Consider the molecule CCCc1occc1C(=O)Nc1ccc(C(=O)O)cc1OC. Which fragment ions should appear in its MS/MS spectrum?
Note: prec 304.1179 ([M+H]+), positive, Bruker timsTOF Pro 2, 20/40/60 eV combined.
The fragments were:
mass: [79.055, 81.034, 81.071, 91.055, 109.029, 109.065, 137.061, 150.056]
abundance: [8, 4, 7, 10, 12, 4, 100, 28]
